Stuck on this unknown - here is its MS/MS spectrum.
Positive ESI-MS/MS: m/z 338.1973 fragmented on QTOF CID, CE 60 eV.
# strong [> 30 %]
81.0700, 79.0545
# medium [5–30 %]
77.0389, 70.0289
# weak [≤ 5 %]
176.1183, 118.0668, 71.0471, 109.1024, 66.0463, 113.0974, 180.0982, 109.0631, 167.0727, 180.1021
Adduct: [M+H]+
Neutral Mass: 337.1889
Precursor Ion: C18H28NO5+
Fragments: 81.0700 C6H9+; 79.0545 C6H7+; 77.0389 C6H5+; 70.0289 C3H4NO+
Formula: C18H27NO5
Rdbe: 6
Groups: ester, imide, methoxy
Smiles: COC1CCCC(OC(=O)C(C)N2C(=O)C3CCCCC3C2=O)C1
Name: 3-methoxycyclohexyl 2-(1,3-dioxo-octahydro-1H-isoindol-2-yl)propanoate
